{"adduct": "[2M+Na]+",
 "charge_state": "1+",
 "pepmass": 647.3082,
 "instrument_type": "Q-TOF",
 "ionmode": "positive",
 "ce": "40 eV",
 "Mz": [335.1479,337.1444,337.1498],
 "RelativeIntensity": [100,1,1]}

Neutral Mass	312.1586
Formula	C17H20N4O2
Fragments	335.1479 C17H20N4NaO2+
Rdbe	10
